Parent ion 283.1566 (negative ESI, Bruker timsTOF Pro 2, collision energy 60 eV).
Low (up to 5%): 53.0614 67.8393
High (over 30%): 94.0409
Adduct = [M-H]-
Formula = C16H20N4O
Fragments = 94.0409 C4H4N3-
Smiles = Cc1ccccc1C1(C(=O)NC(C)c2nc[nH]n2)CCC1
